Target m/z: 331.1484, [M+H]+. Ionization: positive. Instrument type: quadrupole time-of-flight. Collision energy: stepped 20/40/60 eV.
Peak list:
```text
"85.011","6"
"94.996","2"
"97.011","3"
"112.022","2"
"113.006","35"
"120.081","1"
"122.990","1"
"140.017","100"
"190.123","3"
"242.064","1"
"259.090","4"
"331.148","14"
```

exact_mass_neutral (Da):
330.1402
What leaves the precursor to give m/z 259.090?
C4H8O
From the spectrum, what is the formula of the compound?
C18H22N2O2S
Which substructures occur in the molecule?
amide; tertiary amine; benzene ring; morpholine; thiophene
Canonical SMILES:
CC1(C)COC(c2ccccc2)CN1Cc1cc(C(N)=O)cs1
